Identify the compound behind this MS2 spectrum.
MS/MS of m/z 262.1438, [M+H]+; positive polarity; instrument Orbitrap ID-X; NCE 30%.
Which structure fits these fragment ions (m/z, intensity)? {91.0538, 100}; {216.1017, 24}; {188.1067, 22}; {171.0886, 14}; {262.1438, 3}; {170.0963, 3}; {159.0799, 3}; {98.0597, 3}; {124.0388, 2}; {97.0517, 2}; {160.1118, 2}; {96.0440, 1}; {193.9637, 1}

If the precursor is [M+H]+, then M = 262.1438 - 1.0073 = 261.1365 Da.
Accurate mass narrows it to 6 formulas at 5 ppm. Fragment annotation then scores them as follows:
C15H19NO3 +0.1 ppm, 98%
C8H19N7OS -2.5 ppm, 73%
C9H20N5O2P +4.1 ppm, 88%
Since C15H19NO3 explains more fragment intensity than any rival, it was chosen (+0.1 ppm, RDBE 7).
Subformula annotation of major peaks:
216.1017 C13H14NO2+, loss of ethanol (C2H6O)
188.1067 C12H14NO+, loss of C3H6O2
171.0886 C8H13NO3+, loss of C7H7
170.0963 C12H12N+, loss of C3H8O3
159.0799 C11H11O+, loss of C4H9NO2
91.0538 C7H7+, loss of C8H13NO3; benzyl/tropylium
Note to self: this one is CCOC(=O)C1CCN(Cc2ccccc2)CC1=O, C15H19NO3.
